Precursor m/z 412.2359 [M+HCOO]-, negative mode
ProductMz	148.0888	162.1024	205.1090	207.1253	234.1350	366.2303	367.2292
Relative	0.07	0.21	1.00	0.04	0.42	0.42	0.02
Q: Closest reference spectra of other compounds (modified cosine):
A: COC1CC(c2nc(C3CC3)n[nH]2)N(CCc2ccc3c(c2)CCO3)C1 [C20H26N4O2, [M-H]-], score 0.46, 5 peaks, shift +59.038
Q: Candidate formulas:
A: C21H29N5O (+1.3 ppm), C18H39ClNO2P (-8.2 ppm), C21H34FNOS (+8.7 ppm); 23 CHNOPSFCl formulas within 10 ppm
Q: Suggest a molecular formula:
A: C21H29N5O
Q: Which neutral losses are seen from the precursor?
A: CH2O2 (formic acid from the adduct) to 366.2303
Q: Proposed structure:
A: CCC1(c2ccccc2)CN(C(=O)NC2CCc3nnc(C(C)C)n3C2)C1
Q: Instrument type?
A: Bruker timsTOF Pro 2
Q: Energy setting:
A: 40 eV
Q: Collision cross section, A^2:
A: 211.8
